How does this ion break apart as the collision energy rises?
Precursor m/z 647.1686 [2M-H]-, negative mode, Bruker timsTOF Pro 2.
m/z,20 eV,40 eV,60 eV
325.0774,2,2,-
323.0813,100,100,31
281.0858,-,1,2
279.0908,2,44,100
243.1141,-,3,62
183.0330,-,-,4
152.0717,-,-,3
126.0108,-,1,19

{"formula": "C15H17ClN2O4", "name": "3-chloro-5-[2-(2-oxoazepan-1-yl)acetamido]benzoic acid", "smiles": "O=C(CN1CCCCCC1=O)Nc1cc(Cl)cc(C(=O)O)c1"}
